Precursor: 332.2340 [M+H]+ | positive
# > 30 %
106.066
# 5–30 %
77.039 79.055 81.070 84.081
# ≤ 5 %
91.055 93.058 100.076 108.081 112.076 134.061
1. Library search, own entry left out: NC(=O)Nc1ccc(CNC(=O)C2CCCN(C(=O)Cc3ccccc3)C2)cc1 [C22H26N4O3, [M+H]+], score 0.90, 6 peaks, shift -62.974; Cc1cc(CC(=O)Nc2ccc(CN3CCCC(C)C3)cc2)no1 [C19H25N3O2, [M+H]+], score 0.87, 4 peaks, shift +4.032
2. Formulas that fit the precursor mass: C19H29N3O2 (+2.3 ppm), C9H27F2N9O2 (+3.5 ppm), C17H28F3N3 (+9.6 ppm); 14 CHNOPSFCl formulas within 10 ppm
3. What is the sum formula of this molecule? C19H29N3O2
4. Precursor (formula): C19H30N3O2+
5. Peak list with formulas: 106.066 C7H8N+; 81.070 C6H9+; 79.055 C6H7+
6. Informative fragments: 91.055 = benzyl/tropylium; 84.081 = tetrahydropyridinium (piperidine type); 77.039 = phenyl
7. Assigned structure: C(=O)(CCC(C)C)Nc1ccccc1CN1CCCC(C(N)=O)C1
8. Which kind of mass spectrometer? Bruker timsTOF Pro 2
9. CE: 60 eV
10. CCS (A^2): 183.5
